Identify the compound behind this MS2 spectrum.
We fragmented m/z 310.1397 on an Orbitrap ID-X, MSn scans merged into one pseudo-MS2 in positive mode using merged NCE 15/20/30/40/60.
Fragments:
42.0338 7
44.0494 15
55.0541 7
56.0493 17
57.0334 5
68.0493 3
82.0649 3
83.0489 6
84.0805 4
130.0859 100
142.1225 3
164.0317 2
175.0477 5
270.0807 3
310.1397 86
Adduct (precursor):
[M+H]+
Deduce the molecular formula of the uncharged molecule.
C14H19N3O5
What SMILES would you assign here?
O=C(CCN1CC(O)CC1CO)Nc1ccccc1[N+](=O)[O-]
